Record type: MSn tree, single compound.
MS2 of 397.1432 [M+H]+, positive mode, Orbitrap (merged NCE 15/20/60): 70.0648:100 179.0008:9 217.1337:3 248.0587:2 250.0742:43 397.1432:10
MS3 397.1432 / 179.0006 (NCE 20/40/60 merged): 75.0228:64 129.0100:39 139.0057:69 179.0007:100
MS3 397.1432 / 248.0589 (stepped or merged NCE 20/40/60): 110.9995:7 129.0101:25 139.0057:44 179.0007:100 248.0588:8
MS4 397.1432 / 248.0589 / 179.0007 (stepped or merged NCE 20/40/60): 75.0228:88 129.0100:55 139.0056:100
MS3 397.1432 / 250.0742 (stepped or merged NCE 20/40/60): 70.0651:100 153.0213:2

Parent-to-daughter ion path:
C21H22ClN4O2+, minus C13H18N2O gives C8H4ClN2O+
C21H22ClN4O2+, minus C9H11NO gives C12H11ClN3O+, minus C4H7N gives C8H4ClN2O+
C21H22ClN4O2+, minus C9H9NO gives C12H13ClN3O+
{"formula": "C21H21ClN4O2", "smiles": "O=C(NCCc1ccccc1)N1CCCC1c1nc(-c2cccc(Cl)c2)no1"}
